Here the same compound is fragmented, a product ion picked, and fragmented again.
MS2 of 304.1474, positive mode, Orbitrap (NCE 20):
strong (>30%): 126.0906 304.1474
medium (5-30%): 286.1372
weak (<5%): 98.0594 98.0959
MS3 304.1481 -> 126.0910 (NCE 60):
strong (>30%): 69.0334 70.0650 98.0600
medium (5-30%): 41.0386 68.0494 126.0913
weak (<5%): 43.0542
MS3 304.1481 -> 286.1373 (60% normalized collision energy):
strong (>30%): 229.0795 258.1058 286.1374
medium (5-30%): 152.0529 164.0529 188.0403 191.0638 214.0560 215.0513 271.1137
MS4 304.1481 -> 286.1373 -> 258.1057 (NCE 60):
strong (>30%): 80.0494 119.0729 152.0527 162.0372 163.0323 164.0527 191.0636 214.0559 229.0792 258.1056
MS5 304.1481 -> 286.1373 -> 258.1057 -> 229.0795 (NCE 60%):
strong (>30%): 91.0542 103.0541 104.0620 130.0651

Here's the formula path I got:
C16H22N3OS+ -(C9H10N2S)-> C7H12NO+
C16H22N3OS+ -(H2O)-> C16H20N3S+ -(C2H4)-> C14H16N3S+ -(CH3N)-> C13H13N2S+
1. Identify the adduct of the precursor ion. [M+H]+
2. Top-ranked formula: C16H21N3OS
3. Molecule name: 1-{3-[(4-ethyl-1,3-benzothiazol-2-yl)amino]propyl}pyrrolidin-2-one
4. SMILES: CCc1cccc2sc(NCCCN3CCCC3=O)nc12
